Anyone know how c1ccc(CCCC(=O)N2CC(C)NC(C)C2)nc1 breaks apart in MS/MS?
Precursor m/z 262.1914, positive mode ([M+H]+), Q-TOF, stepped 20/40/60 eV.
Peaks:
STRONG (over 30%):
120.082 [C8H10N+], 148.077 [C9H10NO+]
MEDIUM (5 to 30%):
92.051 [C6H6N+], 262.192 [C15H24N3O+]
WEAK (up to 5%):
78.036 [C5H4N+], 115.124 [C6H15N2+]
